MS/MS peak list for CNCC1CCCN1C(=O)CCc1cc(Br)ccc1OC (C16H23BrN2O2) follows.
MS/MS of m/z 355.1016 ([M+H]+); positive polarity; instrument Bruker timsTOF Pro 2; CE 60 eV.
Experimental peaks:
high (> 30 %): 168.9650
mid (5–30 %): 84.0812 89.0395 90.0463 91.0540 92.0621 125.0838 170.9808 198.9757
low (≤ 5 %): 120.0569 134.0728 197.9683
Ion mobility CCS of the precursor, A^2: 166.7
